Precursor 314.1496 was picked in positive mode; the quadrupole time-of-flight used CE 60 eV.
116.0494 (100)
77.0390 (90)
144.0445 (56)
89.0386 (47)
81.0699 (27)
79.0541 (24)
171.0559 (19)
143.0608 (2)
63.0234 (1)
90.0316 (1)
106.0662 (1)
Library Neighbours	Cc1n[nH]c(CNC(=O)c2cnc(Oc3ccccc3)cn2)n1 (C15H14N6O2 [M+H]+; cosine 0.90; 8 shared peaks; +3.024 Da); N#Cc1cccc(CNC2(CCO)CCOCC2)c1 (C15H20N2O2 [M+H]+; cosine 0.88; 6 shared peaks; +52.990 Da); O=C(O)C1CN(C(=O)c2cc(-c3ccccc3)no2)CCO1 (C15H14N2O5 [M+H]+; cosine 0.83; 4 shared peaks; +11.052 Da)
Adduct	[M+H]+
Neutral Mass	313.1426
Formula	C17H19N3O3
Rdbe	10
Groups	amide, alcohol, benzene ring
Name	N-[(1-hydroxycyclopentyl)methyl]-5-phenoxypyrazine-2-carboxamide
Smiles	c1cccc(Oc2cnc(C(=O)NCC3(O)CCCC3)cn2)c1
